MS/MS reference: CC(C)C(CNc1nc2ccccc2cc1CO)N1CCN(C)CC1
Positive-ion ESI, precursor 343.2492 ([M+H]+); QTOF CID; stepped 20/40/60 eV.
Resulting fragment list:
+++ (> 30 %): [343.2498 [C20H31N4O+] 243.1504 [C15H19N2O+] 225.1394 [C15H17N2+] 142.0660 [C10H8N+]]
++ (5–30 %): [182.0838 [C12H10N2+] 169.1711 [C10H21N2+] 157.0768 [C10H9N2+] 115.0550]
CCS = 181.9
